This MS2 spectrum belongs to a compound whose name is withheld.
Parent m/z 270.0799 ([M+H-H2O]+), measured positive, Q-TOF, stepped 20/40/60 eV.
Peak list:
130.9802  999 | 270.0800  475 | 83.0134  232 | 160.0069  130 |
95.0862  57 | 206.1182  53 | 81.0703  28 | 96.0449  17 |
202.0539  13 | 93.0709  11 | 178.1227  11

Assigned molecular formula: C12H17NO5S
Notes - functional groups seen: carboxylic acid, sulfonamide, furan
Candidate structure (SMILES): O=C(O)C1CCCCC1CNS(=O)(=O)c1ccco1
